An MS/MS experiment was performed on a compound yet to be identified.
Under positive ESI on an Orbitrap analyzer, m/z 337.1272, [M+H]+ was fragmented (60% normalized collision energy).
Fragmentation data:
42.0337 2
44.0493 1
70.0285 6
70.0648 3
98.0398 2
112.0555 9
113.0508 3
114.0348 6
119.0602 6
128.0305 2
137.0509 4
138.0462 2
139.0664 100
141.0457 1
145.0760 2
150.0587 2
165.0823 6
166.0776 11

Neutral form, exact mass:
336.1198
Ion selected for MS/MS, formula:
C16H16F3N4O+
Assign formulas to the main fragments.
166.0776 C8H9FN3+, 139.0664 C7H8FN2+, 112.0555 C6H7FN+
Which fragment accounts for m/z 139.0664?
C7H8FN2+
What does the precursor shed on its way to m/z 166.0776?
C8H7F2NO
Give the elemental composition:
C16H15F3N4O
Anyone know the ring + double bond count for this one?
10
Substructures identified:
urea; benzene ring; pyridine; piperazine; aryl fluoride
Structure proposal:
O=C(Nc1cc(F)cc(F)c1)N1CCN(c2ncccc2F)CC1
